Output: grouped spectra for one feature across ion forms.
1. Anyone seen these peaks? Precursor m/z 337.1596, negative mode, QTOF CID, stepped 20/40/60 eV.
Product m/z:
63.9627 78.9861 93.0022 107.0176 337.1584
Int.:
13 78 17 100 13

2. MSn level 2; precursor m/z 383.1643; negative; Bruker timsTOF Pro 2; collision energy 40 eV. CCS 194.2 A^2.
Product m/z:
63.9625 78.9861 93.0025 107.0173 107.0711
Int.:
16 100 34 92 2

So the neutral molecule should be 338.1669 from 337.1596 as [M-H]-; 338.1661 from 383.1643 as [M+HCOO]-.
Formula: C17H26N2O3S
Fragments: from the [M+HCOO]- precursor, 107.0173 C3H7O2S-; 93.0025 C2H5O2S-; 78.9861 CH3O2S-; 63.9625 O2S-
Smiles: CCS(=O)(=O)CC(C)NC(=O)N1CCC(c2ccccc2)CC1
